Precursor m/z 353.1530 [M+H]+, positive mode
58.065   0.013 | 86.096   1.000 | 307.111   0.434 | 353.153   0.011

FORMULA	C17H24N2O4S
PRECURSOR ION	C17H25N2O4S+
FRAGMENTS	307.111 C15H19N2O3S+, 86.096 C5H12N+
GROUPS	ester, amide, ketone, tertiary amine, thiophene
SMILES	CCOC(=O)c1c(NC(=O)CN(CC)CC)sc2c1CCCC2=O
INSTRUMENT	Orbitrap ID-X
COLLISION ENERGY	NCE 30%
